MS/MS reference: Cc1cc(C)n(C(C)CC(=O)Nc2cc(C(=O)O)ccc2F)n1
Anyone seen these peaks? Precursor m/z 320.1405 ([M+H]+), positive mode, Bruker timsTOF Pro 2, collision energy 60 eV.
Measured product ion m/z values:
medium [5–30 %] | 69.034,106.029,108.025,110.041,138.035
strong [> 30 %] | 97.077,123.092,154.030
CCS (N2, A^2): 177.8
